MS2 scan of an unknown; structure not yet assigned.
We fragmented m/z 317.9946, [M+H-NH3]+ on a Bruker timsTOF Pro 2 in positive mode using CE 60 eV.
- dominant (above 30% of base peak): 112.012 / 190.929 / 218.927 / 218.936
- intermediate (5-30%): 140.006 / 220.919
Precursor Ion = C12H11BrF2NO2+
Formula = C12H13BrF2N2O2
Smiles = CC(C)(CNC(=O)c1cc(F)c(F)cc1Br)C(N)=O
